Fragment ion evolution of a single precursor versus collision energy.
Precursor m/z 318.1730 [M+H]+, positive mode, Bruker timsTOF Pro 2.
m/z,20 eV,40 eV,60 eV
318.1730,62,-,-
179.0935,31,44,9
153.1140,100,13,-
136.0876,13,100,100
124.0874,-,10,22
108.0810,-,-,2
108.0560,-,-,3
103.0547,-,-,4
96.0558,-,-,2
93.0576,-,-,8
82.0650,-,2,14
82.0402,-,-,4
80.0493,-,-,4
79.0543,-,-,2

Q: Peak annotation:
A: 179.0935 C8H11N4O+, 153.1140 C7H13N4+, 124.0874 C6H10N3+
Q: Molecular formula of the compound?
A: C16H20FN5O
Q: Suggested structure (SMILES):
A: O=C(NCCc1cccc(F)c1)NCc1nnc2n1CCCC2
